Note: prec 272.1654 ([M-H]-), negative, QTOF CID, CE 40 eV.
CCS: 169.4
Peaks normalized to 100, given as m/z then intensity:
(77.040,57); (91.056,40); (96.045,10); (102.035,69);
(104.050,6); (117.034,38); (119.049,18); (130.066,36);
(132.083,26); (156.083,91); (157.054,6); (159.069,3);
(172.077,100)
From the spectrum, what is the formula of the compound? C17H23NO2. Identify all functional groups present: amide, alcohol, benzene ring. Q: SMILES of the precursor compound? O=C(CC1(O)CCCCC1)NC1(c2ccccc2)CC1. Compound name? 2-(1-hydroxycyclohexyl)-N-(1-phenylcyclopropyl)acetamide.
